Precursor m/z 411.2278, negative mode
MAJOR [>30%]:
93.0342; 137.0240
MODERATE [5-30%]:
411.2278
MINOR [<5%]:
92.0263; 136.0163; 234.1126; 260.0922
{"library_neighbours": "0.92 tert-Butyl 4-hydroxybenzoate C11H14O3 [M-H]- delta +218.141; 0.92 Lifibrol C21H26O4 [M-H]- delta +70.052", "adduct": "[M-H]-", "candidate_formulas": "C21H36ClF3O2 (-1.3 ppm), C23H35F2O2P (+1.9 ppm), C24H32N2O4 (-2.7 ppm), C16H34ClFN6O3 (-3.4 ppm); 34 CHNOPSFCl formulas within 5 ppm", "formula": "C24H32N2O4", "name": "trans-AUCB", "smiles": "C1CC(Oc2ccc(C(=O)O)cc2)CCC1NC(=O)NC12CC3CC(CC(C3)C1)C2", "instrument": "Orbitrap ID-X", "collision_energy": "45% (normalized)"}
